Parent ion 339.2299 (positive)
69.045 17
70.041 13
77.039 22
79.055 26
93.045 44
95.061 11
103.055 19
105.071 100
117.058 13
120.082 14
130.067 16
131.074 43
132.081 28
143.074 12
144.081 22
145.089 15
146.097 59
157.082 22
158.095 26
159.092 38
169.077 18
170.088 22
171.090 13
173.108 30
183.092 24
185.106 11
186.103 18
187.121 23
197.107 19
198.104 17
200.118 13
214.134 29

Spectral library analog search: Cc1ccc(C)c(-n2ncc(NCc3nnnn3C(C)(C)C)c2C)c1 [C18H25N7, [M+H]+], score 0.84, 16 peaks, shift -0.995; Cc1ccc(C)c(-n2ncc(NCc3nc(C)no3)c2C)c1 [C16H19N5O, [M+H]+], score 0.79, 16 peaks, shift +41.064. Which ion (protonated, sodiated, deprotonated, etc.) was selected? [M+H]+. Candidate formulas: C19H26N6 (+2.2 ppm), C15H34N2O4S (-3.9 ppm), C18H36ClFS (+4.7 ppm), C18H33F3S (-8.5 ppm); 24 CHNOPSFCl formulas within 10 ppm. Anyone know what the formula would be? C19H26N6. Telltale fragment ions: 77.039 = phenyl. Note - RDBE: 10. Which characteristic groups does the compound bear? benzene ring, pyrazole. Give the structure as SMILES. Cc1ccc(C)c(-n2ncc(NCc3ncnn3C(C)(C)C)c2C)c1. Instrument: Bruker timsTOF Pro 2. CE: 60 eV. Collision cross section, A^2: 190.0.
